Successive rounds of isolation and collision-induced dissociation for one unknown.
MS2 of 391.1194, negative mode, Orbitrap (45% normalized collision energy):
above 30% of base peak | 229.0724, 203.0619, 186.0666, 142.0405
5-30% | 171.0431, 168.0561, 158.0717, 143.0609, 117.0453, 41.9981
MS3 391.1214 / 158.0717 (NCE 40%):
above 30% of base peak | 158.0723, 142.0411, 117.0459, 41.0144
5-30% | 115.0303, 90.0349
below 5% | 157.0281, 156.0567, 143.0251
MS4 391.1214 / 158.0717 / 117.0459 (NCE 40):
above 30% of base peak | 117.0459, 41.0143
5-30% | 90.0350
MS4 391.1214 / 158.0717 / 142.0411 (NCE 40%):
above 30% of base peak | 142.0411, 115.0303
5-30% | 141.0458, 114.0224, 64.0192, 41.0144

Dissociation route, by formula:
C21H16FN4O3-, minus C12H8FNO3 gives C9H8N3-, minus C2H3N gives C7H5N2-
C21H16FN4O3-, minus C12H8FNO3 gives C9H8N3-, minus CH4 gives C8H4N3-
Adduct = [M-H]-
Formula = C21H17FN4O3
Smiles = CC1(c2cccc(-c3noc(C4CC4c4ccc(F)cc4)n3)c2)NC(=O)NC1=O
